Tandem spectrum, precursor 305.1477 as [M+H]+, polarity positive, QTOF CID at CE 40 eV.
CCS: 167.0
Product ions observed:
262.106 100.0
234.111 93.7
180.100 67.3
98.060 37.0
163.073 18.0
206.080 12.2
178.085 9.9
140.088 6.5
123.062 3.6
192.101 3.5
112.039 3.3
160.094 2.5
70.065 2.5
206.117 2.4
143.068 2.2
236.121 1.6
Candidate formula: C14H19F3N2O2. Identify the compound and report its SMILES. CN1CC(C(=O)N2CC3CCCC3(C(F)(F)F)C2)CC1=O.
